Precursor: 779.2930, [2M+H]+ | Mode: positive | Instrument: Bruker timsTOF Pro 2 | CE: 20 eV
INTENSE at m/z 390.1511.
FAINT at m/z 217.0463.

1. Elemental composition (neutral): C21H21F2NO4
2. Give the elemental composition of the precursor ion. C42H43F4N2O8+
